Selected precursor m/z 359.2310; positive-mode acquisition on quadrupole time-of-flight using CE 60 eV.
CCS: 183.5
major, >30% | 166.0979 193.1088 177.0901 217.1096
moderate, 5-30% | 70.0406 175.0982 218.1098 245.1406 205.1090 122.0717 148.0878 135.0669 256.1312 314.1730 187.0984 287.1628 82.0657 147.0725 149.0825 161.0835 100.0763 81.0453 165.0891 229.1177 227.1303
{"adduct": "[M+H]+", "formula": "C17H26N8O", "groups": "alcohol, tertiary amine, aniline nitrogen, pyrrolidine, pyrimidine", "smiles": "CN(C)CC1CC(O)CN1c1cc(NCC2(n3cncn3)CC2)ncn1"}
